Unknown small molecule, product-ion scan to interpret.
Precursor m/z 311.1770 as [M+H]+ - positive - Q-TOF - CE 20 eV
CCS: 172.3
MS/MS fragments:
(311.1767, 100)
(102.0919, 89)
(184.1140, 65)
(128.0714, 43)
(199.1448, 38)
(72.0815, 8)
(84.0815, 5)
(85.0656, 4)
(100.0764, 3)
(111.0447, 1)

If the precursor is [M+H]+, then M = 311.1770 - 1.0073 = 310.1697 Da.
Accurate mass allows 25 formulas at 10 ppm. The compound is C16H23FN2O3 (+1.5 ppm, 6 rings plus double bonds).
Working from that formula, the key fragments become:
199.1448 C10H19N2O2+, loss of C6H5FO
184.1140 C10H15FNO+, loss of C6H9NO2
128.0714 C6H10NO2+, loss of C10H14FNO
102.0919 C5H12NO+, loss of C11H12FNO2
72.0815 C4H10N+, loss of C12H14FNO3
Assigned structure CCC(CNC(=O)N1CCCC1CO)Oc1ccccc1F; molecular formula C16H23FN2O3.
